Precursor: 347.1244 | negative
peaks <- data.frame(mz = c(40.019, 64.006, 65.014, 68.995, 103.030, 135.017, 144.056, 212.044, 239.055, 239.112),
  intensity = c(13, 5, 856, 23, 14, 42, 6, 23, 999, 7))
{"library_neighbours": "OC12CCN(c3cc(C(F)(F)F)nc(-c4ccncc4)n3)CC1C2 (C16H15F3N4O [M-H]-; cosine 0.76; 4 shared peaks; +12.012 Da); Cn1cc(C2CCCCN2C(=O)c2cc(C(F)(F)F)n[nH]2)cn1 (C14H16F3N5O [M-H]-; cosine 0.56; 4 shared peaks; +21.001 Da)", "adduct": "[M-H]-", "neutral_mass": "348.1310", "formula": "C16H15F3N6", "precursor_ion": "C16H14F3N6-", "fragments": "239.055 C10H6F3N4-", "smiles": "c1ccc(-c2nc(NCc3cnn(C)c3C)cc(C(F)(F)F)n2)cn1", "instrument": "Orbitrap ID-X", "collision_energy": "60% (normalized)"}
